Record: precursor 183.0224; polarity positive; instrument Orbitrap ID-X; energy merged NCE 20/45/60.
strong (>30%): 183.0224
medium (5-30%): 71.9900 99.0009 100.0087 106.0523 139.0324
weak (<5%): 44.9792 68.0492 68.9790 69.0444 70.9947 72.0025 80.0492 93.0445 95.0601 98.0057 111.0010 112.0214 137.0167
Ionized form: [M+H]+
Monoisotopic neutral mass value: 182.0150
Formula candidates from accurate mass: C7H6N2O2S (+0.7 ppm), C7H3F5 (-2.0 ppm), C6H8ClFO3 (+2.9 ppm), C5H8FO4P (+3.8 ppm)
Molecular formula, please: C7H6N2O2S
Which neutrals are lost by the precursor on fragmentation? CO2 (carbon dioxide) to 139.0324
Structure, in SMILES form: Cc1c(C(=O)O)sc2nccn12
